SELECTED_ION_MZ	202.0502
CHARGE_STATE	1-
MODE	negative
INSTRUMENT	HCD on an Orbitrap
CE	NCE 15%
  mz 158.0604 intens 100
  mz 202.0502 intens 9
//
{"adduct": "[M-H]-", "candidate_formulas": "C6H9F4NO2 (+2.6 ppm), C9H11F2NS (-2.7 ppm), C11H9NO3 (-3.8 ppm); 5 CHNOPSFCl formulas within 5 ppm", "formula": "C11H9NO3", "neutral_losses": "CO2 (carbon dioxide) to 158.0604", "smiles": "O=C(O)Cn1ccc(=O)c2ccccc21"}
